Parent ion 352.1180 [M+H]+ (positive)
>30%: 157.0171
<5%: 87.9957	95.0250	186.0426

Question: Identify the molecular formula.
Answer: C15H18ClN5O3
Question: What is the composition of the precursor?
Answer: C15H19ClN5O3+
Question: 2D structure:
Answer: Cc1c(Cl)c(C(=O)N2CCC(n3cc(C(=O)O)cn3)CC2)nn1C
Question: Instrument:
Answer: Bruker timsTOF Pro 2
Question: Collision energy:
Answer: 40 eV
Question: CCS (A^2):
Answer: 182.8
